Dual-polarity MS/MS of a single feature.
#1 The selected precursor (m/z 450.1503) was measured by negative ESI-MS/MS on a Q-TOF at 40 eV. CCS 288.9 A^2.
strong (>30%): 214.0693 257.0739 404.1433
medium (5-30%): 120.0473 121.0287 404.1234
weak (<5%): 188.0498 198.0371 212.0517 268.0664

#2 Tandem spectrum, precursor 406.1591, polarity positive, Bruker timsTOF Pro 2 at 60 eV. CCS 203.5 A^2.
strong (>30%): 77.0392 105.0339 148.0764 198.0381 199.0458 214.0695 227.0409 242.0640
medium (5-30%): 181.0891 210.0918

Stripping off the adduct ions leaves 405.1521 from 450.1503 as [M+HCOO]-; 405.1518 from 406.1591 as [M+H]+.
Formula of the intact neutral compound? C23H23N3O2S. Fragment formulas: from the [M+H]+ precursor, 242.0640 C14H12NOS+; 227.0409 C13H9NOS+; 199.0458 C12H9NS+; 148.0764 C9H10NO+; 105.0339 C7H5O+. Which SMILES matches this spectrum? Cc1ccc(C)c(Sc2ncccc2C(=O)NCCNC(=O)c2ccccc2)c1.
